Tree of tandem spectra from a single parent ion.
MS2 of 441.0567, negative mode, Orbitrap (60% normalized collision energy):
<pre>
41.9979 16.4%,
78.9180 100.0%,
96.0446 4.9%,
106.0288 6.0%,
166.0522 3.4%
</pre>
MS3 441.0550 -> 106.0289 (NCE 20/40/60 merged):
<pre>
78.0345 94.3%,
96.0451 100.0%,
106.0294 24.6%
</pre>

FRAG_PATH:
C20H18BrN4O3- -(C14H14BrN3O2)-> C6H4NO-
What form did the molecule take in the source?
[M-H]-
Molecular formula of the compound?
C20H19BrN4O3
Structure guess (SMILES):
O=C(Cn1cc(-c2nc(-c3cccc(Br)c3)no2)ccc1=O)NC1CCCC1
